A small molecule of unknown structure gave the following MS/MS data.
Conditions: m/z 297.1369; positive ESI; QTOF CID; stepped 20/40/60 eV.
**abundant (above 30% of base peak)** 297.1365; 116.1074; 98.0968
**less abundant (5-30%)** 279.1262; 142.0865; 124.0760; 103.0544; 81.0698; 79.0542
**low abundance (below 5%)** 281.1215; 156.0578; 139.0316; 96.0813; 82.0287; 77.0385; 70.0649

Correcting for [M+H]+, the parent compound comes out at 297.1369 - 1.0073 = 296.1296 Da.
31 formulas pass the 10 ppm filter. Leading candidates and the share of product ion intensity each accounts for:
C15H21ClN2O2 +1.6 ppm, 97%
C14H21N2O3P +2.2 ppm, 97%
C13H17FN4O3 +3.9 ppm, 96%
Both C15H21ClN2O2 and C14H21N2O3P account for the product ions equally. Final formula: C15H21ClN2O2 (+1.6 ppm, RDBE 6).
Candidate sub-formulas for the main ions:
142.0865 C7H12NO2+, loss of C8H10ClN
116.1074 C6H14NO+, loss of C9H8ClNO
103.0544 C8H7+, loss of C7H15ClN2O2
98.0968 C6H12N+, loss of C9H10ClNO2
81.0698 C6H9+, loss of C9H13ClN2O2
Fragment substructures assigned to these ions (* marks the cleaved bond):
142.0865 *C(=O)N1CC(C)CC(O)C1
116.1074 *N1CC(C)CC(O)C1
103.0544 *CCc1cccc(*)c1
98.0968 *C1CC(C)CN(*)C1
The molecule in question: rac-(3R,5S)-N-[2-(3-chlorophenyl)ethyl]-3-hydroxy-5-methylpiperidine-1-carboxamide (C15H21ClN2O2), SMILES CC1CC(O)CN(C(=O)NCCc2cccc(Cl)c2)C1.
